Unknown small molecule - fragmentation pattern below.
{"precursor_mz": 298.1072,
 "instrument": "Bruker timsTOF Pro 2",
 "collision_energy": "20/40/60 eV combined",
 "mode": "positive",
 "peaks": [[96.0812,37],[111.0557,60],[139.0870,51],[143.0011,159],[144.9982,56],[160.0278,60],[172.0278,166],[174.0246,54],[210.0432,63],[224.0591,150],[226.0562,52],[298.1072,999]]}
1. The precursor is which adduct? [M+H]+
2. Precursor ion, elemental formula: C12H17ClN5O2+
3. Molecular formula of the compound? C12H16ClN5O2
4. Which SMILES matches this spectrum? Clc1cnc(OC)nc1N1CCC2C(C1)NC(=O)N2C
